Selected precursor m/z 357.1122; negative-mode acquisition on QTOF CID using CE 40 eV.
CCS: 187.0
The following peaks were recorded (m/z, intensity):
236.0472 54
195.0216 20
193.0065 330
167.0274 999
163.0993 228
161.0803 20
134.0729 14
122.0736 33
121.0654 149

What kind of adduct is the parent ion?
[M-H]-
What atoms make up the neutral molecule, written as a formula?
C18H19ClN4O2
Top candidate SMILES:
O=C(C1CCOc2ccc(Cl)cc21)N1CCn2c(nnc2C2CC2)C1
